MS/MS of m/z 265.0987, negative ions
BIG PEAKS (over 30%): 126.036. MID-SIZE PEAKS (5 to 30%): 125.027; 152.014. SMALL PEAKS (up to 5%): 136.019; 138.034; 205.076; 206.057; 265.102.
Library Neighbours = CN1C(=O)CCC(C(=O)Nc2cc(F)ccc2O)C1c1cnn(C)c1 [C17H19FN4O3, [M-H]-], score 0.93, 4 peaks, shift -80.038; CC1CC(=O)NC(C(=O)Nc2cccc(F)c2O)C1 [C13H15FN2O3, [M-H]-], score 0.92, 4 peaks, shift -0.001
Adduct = [M-H]-
Neutral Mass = 266.1067
Candidate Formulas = C8H15F5N2O2 (+2.3 ppm), C13H15FN2O3 (-2.6 ppm), C14H19O3P (-4.5 ppm), C11H20FO4P (-8.8 ppm), C10H19ClN2O4 (+9.9 ppm); 21 CHNOPSFCl formulas within 10 ppm
Formula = C13H15FN2O3
Fragments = 126.036 C6H5FNO-
Smiles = CC(=O)N1CCC(C(=O)Nc2cccc(F)c2O)C1
Instrument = Bruker timsTOF Pro 2
Collision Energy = 40 eV
Ccs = 161.3
